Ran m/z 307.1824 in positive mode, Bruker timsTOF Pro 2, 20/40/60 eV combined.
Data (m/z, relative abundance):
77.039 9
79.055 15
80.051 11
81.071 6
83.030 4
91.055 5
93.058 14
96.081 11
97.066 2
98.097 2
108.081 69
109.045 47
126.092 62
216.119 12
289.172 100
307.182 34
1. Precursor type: [M+H]+
2. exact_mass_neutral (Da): 306.1744
3. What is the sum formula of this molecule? C17H23FN2O2
4. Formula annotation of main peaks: 289.172 C17H22FN2O+; 126.092 C7H12NO+; 109.045 C7H6F+
5. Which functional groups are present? amide; alcohol; tertiary amine; benzene ring; pyrrolidine; aryl fluoride
6. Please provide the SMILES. CCN(Cc1cccc(F)c1)C(=O)CN1CC(O)C2(CC2)C1
7. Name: N-ethyl-N-[(3-fluorophenyl)methyl]-2-{7-hydroxy-5-azaspiro[2.4]heptan-5-yl}acetamide
